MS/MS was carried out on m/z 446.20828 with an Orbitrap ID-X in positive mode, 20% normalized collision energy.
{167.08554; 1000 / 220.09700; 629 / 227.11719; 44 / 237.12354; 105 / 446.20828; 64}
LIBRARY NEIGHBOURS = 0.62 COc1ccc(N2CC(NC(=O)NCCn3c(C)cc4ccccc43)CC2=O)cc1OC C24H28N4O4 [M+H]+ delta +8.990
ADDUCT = [M+H]+
NEUTRAL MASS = 445.2002
CANDIDATE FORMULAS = C26H27N3O4 (+1.9 ppm), C17H37FN3O3PS2 (+2.7 ppm), C18H31F4N3O3S (-2.7 ppm); 71 CHNOPSFCl formulas within 5 ppm
FORMULA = C26H27N3O4
FRAGMENTS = 237.12354 C12H17N2O3+, 227.11719 C14H15N2O+, 220.09700 C12H14NO3+, 167.08554 C13H11+
SMILES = COc1ccc(N2CC(NC(=O)NC(c3ccccc3)c3ccccc3)CC2=O)cc1OC
